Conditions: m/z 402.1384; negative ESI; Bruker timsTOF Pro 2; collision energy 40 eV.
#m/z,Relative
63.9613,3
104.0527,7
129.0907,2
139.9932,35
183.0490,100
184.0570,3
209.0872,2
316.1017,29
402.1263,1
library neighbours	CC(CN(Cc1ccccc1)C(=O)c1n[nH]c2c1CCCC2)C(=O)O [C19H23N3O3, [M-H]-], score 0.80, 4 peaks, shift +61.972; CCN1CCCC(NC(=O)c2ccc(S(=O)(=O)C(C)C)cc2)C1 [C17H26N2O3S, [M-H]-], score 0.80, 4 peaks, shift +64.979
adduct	[M-H]-
formula	C21H25NO5S
fragments	316.1017 C17H18NO3S-, 183.0490 C9H11O2S-, 139.9932 C6H4O2S-
smiles	CC(CN(Cc1ccccc1)C(=O)c1ccc(S(=O)(=O)C(C)C)cc1)C(=O)O
